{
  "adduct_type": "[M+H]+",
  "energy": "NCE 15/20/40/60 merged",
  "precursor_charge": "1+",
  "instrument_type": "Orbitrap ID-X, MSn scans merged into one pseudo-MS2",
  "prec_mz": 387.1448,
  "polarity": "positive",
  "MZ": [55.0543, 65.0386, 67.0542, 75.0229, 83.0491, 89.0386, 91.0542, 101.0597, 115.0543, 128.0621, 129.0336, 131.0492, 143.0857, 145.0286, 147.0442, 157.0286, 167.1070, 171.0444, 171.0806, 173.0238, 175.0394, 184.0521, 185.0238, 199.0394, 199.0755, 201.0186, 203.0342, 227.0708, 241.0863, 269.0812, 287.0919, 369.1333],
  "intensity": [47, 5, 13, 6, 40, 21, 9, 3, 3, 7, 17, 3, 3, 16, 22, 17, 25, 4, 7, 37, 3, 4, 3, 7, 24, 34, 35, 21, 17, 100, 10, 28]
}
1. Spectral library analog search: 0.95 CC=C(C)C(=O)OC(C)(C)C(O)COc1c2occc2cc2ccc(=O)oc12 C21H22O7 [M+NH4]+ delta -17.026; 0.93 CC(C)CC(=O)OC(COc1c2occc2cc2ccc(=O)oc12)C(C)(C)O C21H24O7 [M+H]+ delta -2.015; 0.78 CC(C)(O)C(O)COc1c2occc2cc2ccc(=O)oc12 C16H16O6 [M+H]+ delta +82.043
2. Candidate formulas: C22H26O2S2 (+0.3 ppm), C8H20F5N8O2P (+2.1 ppm), C21H22O7 (+2.5 ppm), C13H26N2O9S (+4.2 ppm); 62 CHNOPSFCl formulas within 5 ppm
3. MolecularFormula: C21H22O7
4. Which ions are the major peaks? 269.0812 C16H13O4+, 83.0491 C5H7O+, 55.0543 C4H7+
5. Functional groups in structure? ester; alcohol; benzene ring; furan
6. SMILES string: CC=C(C)C(=O)OC(COc1c2occc2cc2ccc(=O)oc12)C(C)(C)O
7. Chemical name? Tomasin
